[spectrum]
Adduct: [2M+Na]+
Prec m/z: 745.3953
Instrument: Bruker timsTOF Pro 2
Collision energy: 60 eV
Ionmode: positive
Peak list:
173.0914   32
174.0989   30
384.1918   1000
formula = C20H23N7
precursor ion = C40H46N14Na+
fragments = 384.1918 C20H23N7Na+, 174.0989 C8H13N3Na+, 173.0914 C8H12N3Na+
groups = pyridine; pyrimidine
smiles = c1cc(N2CCCN(c3cc(C)nc(-c4ccccn4)n3)CC2)nnc1C
